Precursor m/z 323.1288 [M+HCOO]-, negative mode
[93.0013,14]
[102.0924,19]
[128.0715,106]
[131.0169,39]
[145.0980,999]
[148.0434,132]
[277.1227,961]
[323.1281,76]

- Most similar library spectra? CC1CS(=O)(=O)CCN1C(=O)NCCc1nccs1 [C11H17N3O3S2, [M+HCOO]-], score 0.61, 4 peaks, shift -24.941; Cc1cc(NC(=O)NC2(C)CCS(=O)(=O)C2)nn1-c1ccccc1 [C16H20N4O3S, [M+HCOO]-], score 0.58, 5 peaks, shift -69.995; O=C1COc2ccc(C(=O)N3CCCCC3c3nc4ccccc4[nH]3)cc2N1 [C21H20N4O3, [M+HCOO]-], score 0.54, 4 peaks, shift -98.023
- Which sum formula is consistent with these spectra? C11H22N2O4S
- Interpreted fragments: 277.1227 C11H21N2O4S-; 148.0434 C5H10NO2S-; 145.0980 C6H13N2O2-; 131.0169 C5H7O2S-; 128.0715 C6H10NO2-
- SMILES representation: CC(C)C(CO)NC(=O)NC1CCCS(=O)(=O)C1
- Give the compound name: 1-(1,1-dioxo-1lambda6-thian-3-yl)-3-[(2S)-1-hydroxy-3-methylbutan-2-yl]urea
- Instrument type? Bruker timsTOF Pro 2
- Energy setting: stepped 20/40/60 eV
- CCS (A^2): 176.2
